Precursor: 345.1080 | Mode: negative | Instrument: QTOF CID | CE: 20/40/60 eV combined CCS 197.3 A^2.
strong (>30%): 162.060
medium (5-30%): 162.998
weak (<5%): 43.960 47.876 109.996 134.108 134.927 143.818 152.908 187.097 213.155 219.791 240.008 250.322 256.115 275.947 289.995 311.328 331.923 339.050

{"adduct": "[M-H]-", "neutral_mass": "346.1163", "formula": "C15H20F2N2O3S", "fragments": "162.060 C6H12NO2S-", "smiles": "CC1CN(C(=O)NCc2ccc(C(F)F)cc2)CCS(=O)(=O)C1"}
